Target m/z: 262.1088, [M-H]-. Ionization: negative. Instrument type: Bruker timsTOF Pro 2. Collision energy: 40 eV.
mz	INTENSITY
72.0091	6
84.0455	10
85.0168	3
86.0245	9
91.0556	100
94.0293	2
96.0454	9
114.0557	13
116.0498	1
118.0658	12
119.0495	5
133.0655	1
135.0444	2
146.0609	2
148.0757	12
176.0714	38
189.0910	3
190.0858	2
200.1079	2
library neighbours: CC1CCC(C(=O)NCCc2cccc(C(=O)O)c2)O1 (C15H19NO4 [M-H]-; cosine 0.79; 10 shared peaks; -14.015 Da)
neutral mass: 263.1158
formula: C14H17NO4
fragments: 176.0714 C10H10NO2-; 148.0757 C9H10NO-; 118.0658 C8H8N-; 114.0557 C5H8NO2-; 91.0556 C7H7-
smiles: O=C(O)c1cccc(CCNC(=O)C2CCCO2)c1
